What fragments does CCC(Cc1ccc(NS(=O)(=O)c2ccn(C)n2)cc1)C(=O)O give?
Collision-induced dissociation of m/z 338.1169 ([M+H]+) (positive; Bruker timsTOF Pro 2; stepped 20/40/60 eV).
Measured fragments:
30-100%:
106.066 [C7H8N+]; 250.065 [C11H12N3O2S+]
5-30%:
193.110 [C11H15NO2+]
0-5%:
77.040 [C6H5+]; 145.007 [C4H5N2O2S+]; 175.100 [C11H13NO+]; 292.112 [C14H18N3O2S+]; 320.107 [C15H18N3O3S+]
CCS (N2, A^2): 170.2
